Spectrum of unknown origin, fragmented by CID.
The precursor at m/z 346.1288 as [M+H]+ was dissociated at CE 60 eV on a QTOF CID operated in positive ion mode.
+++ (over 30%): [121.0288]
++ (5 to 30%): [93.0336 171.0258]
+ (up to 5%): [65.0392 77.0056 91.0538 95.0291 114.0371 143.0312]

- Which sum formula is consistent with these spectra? C16H21F2NO3S
- What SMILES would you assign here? CCC1(CC)CN(C(=O)c2ccc(OC(F)F)cc2)CCS1=O
